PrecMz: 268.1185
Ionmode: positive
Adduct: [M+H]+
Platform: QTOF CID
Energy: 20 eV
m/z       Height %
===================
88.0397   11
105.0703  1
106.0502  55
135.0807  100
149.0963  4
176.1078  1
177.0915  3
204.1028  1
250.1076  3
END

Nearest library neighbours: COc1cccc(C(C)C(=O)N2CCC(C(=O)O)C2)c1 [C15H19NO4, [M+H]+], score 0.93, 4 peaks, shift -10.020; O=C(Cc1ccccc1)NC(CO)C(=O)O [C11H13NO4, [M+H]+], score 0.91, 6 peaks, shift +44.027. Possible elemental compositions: C13H17NO5 (+2.1 ppm), C10H18FNO6 (-2.2 ppm), C8H18ClN5O3 (+5.3 ppm), C11H22FNOS2 (-5.5 ppm), C14H18FNOS (+7.2 ppm); 14 CHNOPSFCl formulas within 10 ppm. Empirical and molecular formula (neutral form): C13H17NO5. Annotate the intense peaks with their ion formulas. 250.1076 C13H16NO4+; 135.0807 C9H11O+; 106.0502 C3H8NO3+; 88.0397 C3H6NO2+. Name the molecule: (2S)-3-hydroxy-2-[2-(3-methoxy-4-methylphenyl)acetamido]propanoic acid. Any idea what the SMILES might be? COc1cc(CC(=O)NC(CO)C(=O)O)ccc1C.
